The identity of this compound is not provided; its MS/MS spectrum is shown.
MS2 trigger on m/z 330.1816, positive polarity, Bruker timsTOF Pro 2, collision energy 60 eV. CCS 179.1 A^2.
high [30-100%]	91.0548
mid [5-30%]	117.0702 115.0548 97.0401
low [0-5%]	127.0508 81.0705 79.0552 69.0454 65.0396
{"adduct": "[M+H]+", "neutral_mass": "329.1739", "precursor_ion": "C18H24N3O3+", "fragments": "117.0702 C9H9+; 115.0548 C9H7+; 97.0401 C4H5N2O+; 91.0548 C7H7+", "diagnostic_ions": "91.0548 = benzyl/tropylium", "formula": "C18H23N3O3", "rdbe": "9", "groups": "amide; benzene ring", "smiles": "Cc1noc(COCC(=O)NCC2(Cc3ccccc3)CCC2)n1"}
